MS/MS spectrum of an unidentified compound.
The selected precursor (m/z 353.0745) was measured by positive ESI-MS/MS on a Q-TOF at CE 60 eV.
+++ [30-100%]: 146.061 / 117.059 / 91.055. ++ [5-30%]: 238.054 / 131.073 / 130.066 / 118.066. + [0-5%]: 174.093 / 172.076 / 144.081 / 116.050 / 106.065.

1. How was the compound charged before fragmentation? [M+H]+
2. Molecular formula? C14H16N4O3S2
3. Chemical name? 4-(1,1-dioxo-1lambda6,2-thiazolidin-2-yl)-2-methyl-N-(5-methyl-1,3,4-thiadiazol-2-yl)benzamide
4. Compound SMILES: Cc1nnc(NC(=O)c2ccc(N3CCCS3(=O)=O)cc2C)s1
